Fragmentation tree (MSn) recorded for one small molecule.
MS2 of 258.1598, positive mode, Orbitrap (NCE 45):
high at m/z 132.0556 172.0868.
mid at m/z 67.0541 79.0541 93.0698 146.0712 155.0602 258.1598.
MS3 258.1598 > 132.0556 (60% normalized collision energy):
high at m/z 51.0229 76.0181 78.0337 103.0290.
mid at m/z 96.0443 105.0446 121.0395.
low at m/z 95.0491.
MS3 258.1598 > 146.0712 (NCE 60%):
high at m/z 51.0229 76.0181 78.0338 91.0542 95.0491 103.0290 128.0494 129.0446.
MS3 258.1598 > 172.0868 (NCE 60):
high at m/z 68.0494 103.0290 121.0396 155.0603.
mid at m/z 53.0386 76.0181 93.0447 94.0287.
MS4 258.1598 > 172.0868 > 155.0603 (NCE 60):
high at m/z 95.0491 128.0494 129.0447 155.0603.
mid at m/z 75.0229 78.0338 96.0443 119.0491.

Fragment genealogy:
C15H20N3O+ -(C8H14O)-> C7H6N3+
C15H20N3O+ -(C7H12O)-> C8H8N3+
C15H20N3O+ -(C5H10O)-> C10H10N3+ -(H3N)-> C10H7N2+
ADDUCT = [M+H]+
FORMULA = C15H19N3O
SMILES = c1cnc(N2CCCC2C2CCCOC2)c(C#N)c1
